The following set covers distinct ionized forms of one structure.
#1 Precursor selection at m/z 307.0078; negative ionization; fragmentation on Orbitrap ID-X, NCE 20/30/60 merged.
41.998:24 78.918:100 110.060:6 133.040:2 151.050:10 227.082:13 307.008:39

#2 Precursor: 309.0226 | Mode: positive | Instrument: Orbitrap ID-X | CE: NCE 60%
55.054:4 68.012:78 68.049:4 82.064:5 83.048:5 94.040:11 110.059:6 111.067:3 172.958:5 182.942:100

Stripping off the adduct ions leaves 308.0151 from 307.0078 as [M-H]-, 308.0153 from 309.0226 as [M+H]+.
- Elemental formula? C13H13BrN2O2
- Fragment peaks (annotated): from the [M-H]- precursor, 227.082 C13H11N2O2-; 151.050 C7H7N2O2-; 110.060 C6H8NO-; 78.918 Br-; 41.998 CNO-
- Top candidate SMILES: O=C1C=C(NNC(=O)c2ccccc2Br)CCC1
